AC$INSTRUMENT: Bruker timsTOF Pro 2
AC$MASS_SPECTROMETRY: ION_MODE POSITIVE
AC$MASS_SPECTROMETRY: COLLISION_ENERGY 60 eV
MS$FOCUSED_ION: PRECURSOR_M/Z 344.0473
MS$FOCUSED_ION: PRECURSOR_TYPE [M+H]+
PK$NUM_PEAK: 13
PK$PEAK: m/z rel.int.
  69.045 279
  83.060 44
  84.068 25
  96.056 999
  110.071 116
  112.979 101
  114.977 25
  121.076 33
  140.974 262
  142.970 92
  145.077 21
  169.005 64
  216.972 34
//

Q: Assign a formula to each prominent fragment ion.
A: 140.974 C6H2ClO2+; 112.979 C5H2ClO+; 110.071 C5H8N3+; 96.056 C4H6N3+; 69.045 C3H5N2+
Q: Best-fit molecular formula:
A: C13H14ClN3O4S
Q: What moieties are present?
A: aniline nitrogen, sulfonamide, benzene ring, pyrazole, aryl chloride
Q: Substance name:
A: 7-chloro-N-(1-ethyl-1H-pyrazol-4-yl)-2,3-dihydro-1,4-benzodioxine-6-sulfonamide
Q: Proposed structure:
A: CCn1cc(NS(=O)(=O)c2cc3c(cc2Cl)OCCO3)cn1
